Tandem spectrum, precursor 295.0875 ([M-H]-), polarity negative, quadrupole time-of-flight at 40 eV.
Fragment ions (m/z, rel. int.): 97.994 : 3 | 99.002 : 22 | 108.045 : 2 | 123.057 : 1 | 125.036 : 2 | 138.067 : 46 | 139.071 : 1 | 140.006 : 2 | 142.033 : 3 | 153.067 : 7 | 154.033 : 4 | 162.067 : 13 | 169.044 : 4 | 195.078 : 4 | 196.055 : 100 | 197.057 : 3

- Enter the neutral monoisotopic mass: 296.0943
- What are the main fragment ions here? 196.055 C8H10N3OS-, 138.067 C6H8N3O-, 99.002 C3H3N2S-
- What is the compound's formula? C12H16N4O3S
- Groups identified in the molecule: amide, pyrrolidine, thiazole
- Resolved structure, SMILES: CC(=O)NCC(=O)N1CCCC1C(=O)Nc1nccs1
- What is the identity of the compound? 1-(2-acetamidoacetyl)-N-(1,3-thiazol-2-yl)pyrrolidine-2-carboxamide
